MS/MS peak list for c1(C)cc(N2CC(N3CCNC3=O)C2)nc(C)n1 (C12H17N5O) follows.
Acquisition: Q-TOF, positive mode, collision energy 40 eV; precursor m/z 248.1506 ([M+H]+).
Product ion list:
LARGE (above 30% of base peak): 136.0874 [C7H10N3+] | MEDIUM (5-30%): 162.1030 [C9H12N3+] 95.0613 [C5H7N2+] | SMALL (below 5%): 121.0763 [C7H9N2+] 99.0560 [C4H7N2O+] 125.0714 [C6H9N2O+] 124.0876 [C6H10N3+] 150.1032 [C8H12N3+] 80.0503 [C5H6N+] 94.0656 [C6H8N+] 107.0612 [C6H7N2+] 109.0767 [C6H9N2+]
